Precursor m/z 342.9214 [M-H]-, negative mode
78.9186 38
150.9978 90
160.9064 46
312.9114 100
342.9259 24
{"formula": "C11H9BrN2O2S2", "fragments": "312.9114 C10H6BrN2OS2-, 160.9064 C4H2BrS-, 150.9978 C6H3N2OS-", "neutral_losses": "CH2O (formaldehyde) to 312.9114", "diagnostic_ions": "78.9186 = bromide", "rdbe": "8", "smiles": "O=C(Nc1nc2c(s1)COCC2)c1sccc1Br", "instrument": "Bruker timsTOF Pro 2", "collision_energy": "20/40/60 eV combined", "ccs": "167.9"}
